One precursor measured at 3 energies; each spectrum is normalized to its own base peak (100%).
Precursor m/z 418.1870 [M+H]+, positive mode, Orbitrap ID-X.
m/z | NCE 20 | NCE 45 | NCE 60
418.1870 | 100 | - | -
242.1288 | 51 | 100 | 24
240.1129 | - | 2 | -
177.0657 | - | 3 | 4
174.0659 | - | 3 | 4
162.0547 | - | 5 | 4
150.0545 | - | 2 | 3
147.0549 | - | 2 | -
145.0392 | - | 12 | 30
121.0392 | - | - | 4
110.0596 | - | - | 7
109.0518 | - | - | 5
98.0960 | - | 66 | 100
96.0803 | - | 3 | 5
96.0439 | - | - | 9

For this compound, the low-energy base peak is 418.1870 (C23H24N5O3+) and the high-energy base peak is 98.0960 (C6H12N+).
fragments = 242.1288 C14H16N3O+, 145.0392 C8H5N2O+, 98.0960 C6H12N+
formula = C23H23N5O3
smiles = c12ccccn1c(=O)cc(N1CCC(Cn3cnc4cc(OC)ccc4c3=O)CC1)n2
